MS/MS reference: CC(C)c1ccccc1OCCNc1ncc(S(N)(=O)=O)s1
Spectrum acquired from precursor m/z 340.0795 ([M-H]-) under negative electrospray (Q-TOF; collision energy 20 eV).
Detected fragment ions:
High [over 30%]: [135.0813	203.9909	340.0788]
Mid [5 to 30%]: [79.9809	259.0906	276.0942]
Collision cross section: 186.3
